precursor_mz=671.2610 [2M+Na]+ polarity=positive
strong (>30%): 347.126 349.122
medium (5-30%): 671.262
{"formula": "C15H21ClN4O2", "instrument": "Bruker timsTOF Pro 2", "collision_energy": "20 eV", "ccs": "256.3"}
